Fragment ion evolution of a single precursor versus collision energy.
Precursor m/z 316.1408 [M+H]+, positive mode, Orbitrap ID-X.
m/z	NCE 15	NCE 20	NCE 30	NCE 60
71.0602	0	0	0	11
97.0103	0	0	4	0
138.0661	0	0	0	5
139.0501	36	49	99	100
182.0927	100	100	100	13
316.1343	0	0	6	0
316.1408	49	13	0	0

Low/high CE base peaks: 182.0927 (C8H12N3O2+) / 139.0501 (C6H7N2O2+).
What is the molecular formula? C15H17N5O3. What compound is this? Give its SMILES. COc1nn(C)cc1C(=O)NCCn1cc(-c2ccco2)cn1.
